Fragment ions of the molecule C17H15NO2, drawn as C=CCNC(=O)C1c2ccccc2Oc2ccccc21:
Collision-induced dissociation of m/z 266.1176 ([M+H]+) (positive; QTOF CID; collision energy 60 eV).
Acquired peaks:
Major (above 30% of base peak): 152.063 [C12H8+], 181.065 [C13H9O+]
Moderate (5-30%): 151.055 [C12H7+]
Minor (below 5%): 127.055
Ion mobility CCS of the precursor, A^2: 157.3
